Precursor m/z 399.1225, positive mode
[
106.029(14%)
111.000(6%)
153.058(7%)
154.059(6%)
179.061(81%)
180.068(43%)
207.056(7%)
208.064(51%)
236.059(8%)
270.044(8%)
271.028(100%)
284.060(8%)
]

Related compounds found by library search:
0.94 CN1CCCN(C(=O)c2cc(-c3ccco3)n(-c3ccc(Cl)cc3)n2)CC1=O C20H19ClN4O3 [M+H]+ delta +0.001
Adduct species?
[M+H]+
Elemental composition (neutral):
C20H19ClN4O3
Proposed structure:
CN1CCCN(C(=O)c2cc(-c3ccco3)n(-c3cccc(Cl)c3)n2)CC1=O
Instrument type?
Bruker timsTOF Pro 2
CE:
60 eV
CCS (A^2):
192.2
